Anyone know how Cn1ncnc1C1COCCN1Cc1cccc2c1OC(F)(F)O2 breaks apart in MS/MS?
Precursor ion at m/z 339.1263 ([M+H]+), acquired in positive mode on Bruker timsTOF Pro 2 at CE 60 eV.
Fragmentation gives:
strong (>30%): 77.039 105.034 171.026 [C8H5F2O2+]
medium (5-30%): 84.056 [C3H6N3+]
CCS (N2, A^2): 169.1
